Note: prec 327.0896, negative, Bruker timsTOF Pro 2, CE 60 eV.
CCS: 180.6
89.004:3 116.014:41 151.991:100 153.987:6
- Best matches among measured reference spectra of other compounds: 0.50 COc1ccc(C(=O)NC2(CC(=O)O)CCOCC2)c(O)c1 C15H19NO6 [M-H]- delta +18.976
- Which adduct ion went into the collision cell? [M-H]-
- What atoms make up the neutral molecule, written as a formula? C18H17ClN2O2
- Connectivity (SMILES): Cc1cc(C)c(NC(=O)COc2ccc(C#N)cc2Cl)c(C)c1
